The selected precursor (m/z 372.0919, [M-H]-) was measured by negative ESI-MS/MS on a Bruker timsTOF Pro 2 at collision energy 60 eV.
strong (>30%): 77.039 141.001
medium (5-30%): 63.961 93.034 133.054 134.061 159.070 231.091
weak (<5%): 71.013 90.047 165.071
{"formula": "C19H19NO5S", "smiles": "O=C(NC1CC(C(=O)O)C1)c1cccc(CS(=O)(=O)c2ccccc2)c1"}
